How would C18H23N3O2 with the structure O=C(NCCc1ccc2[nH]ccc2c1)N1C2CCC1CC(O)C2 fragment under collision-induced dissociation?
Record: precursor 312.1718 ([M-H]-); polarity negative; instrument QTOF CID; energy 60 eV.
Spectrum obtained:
116.0507=9% [C8H6N-] 129.0589=100% [C9H7N-] 130.0660=88% [C9H8N-] 142.0661=21% [C10H8N-] 159.0932=10% [C10H11N2-] 185.0753=2% 228.1173=2%
